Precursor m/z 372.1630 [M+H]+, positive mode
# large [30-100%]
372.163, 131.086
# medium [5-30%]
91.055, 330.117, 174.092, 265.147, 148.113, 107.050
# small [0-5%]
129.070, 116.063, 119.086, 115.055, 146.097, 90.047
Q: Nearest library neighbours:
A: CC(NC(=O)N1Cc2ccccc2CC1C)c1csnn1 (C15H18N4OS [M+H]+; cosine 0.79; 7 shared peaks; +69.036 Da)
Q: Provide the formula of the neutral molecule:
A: C21H25NO3S
Q: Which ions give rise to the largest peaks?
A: 330.117 C18H20NO3S+; 265.147 C18H19NO+; 174.092 C11H12NO+; 131.086 C10H11+; 91.055 C7H7+
Q: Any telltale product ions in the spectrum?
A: 91.055 = benzyl/tropylium
Q: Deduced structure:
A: S(=O)(=O)(c1ccc(CC(=O)N2Cc3ccccc3CC2C)cc1)C(C)C
Q: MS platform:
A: Bruker timsTOF Pro 2
Q: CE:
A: stepped 20/40/60 eV
Q: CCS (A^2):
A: 198.2
